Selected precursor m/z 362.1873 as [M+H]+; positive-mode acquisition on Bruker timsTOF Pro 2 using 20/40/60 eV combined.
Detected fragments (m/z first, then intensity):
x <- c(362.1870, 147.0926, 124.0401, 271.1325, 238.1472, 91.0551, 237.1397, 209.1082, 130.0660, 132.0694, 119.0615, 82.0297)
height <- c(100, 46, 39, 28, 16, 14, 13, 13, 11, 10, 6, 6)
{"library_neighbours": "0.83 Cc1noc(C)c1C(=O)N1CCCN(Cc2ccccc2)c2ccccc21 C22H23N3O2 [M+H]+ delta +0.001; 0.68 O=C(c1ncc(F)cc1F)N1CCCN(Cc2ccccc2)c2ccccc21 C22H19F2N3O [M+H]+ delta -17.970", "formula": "C22H23N3O2", "fragments": "271.1325 C15H17N3O2+, 238.1472 C16H18N2+, 147.0926 C9H11N2+, 124.0401 C6H6NO2+, 91.0551 C7H7+", "groups": "amide, aniline nitrogen, benzene ring", "smiles": "Cc1nc(C(=O)N2CCCN(Cc3ccccc3)c3ccccc32)c(C)o1"}
